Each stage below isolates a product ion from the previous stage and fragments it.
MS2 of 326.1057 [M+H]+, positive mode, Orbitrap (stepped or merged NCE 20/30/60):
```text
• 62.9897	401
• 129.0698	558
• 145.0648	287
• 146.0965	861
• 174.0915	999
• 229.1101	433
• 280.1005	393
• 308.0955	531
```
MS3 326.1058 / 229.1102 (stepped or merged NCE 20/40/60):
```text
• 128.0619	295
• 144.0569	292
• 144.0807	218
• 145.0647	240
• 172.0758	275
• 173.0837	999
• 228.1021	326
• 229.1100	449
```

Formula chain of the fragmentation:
C15H20NO5S+, minus CH5O3S gives C14H15NO2+
What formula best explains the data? C15H19NO5S. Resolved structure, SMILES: CC(C(=O)N1CC(C(=O)O)C(c2ccccc2)C1)S(C)(=O)=O.
